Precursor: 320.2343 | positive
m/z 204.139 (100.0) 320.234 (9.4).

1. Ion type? [M+H]+
2. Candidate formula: C18H29N3O2
3. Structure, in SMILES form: Cc1ccccc1C(CN1CCOCC1)NCC(=O)NC(C)C
4. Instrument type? Bruker timsTOF Pro 2
5. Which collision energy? 20 eV
